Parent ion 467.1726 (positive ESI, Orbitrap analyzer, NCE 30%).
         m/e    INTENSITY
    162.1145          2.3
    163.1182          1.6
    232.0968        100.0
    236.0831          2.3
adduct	[M+H]+
neutral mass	466.1652
candidate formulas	C24H23FN4O5 (+0.2 ppm), C24H29ClF2N2OS (-0.8 ppm), C15H26N6O11 (-1.4 ppm), C18H33F3O6S2 (-3.7 ppm); 143 CHNOPSFCl formulas within 5 ppm
formula	C24H23FN4O5
rdbe	15
smiles	c1ccc(OC)c(OC)c1-c1nc(COC(=O)c2nnn(-c3ccc(C)c(F)c3)c2C)c(C)o1
